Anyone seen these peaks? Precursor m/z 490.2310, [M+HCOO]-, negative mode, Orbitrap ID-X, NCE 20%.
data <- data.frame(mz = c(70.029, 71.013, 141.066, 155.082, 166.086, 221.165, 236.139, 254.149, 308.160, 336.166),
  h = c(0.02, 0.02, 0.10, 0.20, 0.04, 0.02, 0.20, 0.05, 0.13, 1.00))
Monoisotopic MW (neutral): 445.2325
Precursor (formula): C23H32N5O7-
Fragmentation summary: 336.166 C15H22N5O4-, 236.139 C12H18N3O2-, 155.082 C7H11N2O2-
What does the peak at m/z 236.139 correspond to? C12H18N3O2-
Product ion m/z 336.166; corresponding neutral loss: C8H10O3
What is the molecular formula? C22H31N5O5
What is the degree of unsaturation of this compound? 10
functional_groups: amide; ketone; carbamate; benzene ring
SMILES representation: CC(C)CC(NC(=O)OCc1ccccc1)C(=O)NC(C(=O)NCC(=O)C=[N+]=[N-])C(C)C
Exam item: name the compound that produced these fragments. Z-Lvg-chn2
